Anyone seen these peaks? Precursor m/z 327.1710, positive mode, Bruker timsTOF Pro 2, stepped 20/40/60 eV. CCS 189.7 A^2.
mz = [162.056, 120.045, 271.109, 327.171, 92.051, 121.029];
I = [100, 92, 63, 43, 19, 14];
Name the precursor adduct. [M+H]+
Assigned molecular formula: C19H22N2O3
Which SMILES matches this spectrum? CC(=O)Nc1ccc(C(=O)Nc2cc(C(C)(C)C)ccc2O)cc1
